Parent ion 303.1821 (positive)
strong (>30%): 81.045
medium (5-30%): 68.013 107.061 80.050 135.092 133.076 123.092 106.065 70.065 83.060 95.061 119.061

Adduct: [M+H]+
Formula: C16H22N4O2
Smiles: CCC(C)c1cc(C(=O)N2CCCC(c3ccn[nH]3)C2)on1
Name: 1-[3-(butan-2-yl)-1,2-oxazole-5-carbonyl]-3-(1H-pyrazol-5-yl)piperidine
Instrument: Bruker timsTOF Pro 2
Collision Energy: 60 eV
Ccs: 177.7
